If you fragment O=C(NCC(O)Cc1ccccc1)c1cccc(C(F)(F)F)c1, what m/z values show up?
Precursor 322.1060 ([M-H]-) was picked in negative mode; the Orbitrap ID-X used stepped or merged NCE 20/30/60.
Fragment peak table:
strong (>30%): 230.043 304.095
medium (5-30%): 145.027 322.106 84.009 91.055
weak (<5%): 41.998 202.047 201.016 162.036
